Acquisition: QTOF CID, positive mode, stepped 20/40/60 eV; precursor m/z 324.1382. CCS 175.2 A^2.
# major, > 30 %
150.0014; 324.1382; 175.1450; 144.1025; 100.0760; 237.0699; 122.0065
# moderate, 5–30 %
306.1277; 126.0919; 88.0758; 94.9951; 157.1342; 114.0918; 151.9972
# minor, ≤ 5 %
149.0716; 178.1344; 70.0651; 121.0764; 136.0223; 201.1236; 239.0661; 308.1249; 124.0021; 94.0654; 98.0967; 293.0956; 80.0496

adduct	[M+H]+
neutral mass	323.1304
precursor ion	C15H22N3O3S+
fragments	175.1450 C8H19N2O2+, 150.0014 C7H4NOS+, 144.1025 C7H14NO2+
diagnostic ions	100.0760 = methylene-morpholinium
formula	C15H21N3O3S
rdbe	7
groups	amide; alcohol; tertiary amine; morpholine; thiophene
smiles	CN(CC(O)CN1CCOCC1)C(=O)c1cc2sccc2[nH]1
